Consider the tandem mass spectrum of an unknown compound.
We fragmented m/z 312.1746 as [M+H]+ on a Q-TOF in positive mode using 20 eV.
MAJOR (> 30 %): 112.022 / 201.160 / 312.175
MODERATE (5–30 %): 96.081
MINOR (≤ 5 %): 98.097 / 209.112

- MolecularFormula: C15H25N3O2S
- Best-matching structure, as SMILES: c1nc(C)sc1CN1CCC(NC(=O)COCC)C(C)C1
